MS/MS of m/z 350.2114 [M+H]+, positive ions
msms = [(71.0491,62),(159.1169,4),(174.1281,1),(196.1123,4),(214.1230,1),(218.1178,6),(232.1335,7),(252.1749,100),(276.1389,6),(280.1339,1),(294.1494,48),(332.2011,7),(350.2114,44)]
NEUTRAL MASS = 349.2042
CANDIDATE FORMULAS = C23H27NO2 (-0.2 ppm), C16H27N7S (-2.1 ppm), C10H26F3N7O3 (-2.3 ppm), C20H28FNO3 (-3.4 ppm); 14 CHNOPSFCl formulas within 5 ppm
FORMULA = C23H27NO2
RDBE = 11
SMILES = CC1(c2ccccc2)CC(C)(C)N(C(=O)C2CCCO2)c2ccccc21
INSTRUMENT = Orbitrap ID-X
COLLISION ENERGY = 20% (normalized)
